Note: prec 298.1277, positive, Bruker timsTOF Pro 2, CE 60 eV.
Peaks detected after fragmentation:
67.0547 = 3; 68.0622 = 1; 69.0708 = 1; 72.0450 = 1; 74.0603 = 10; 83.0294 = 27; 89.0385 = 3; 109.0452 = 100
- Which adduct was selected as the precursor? [M+H]+
- Top-ranked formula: C15H20FNO2S
- Report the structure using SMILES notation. CC(C(=O)NC1CCCC1)S(=O)Cc1ccccc1F
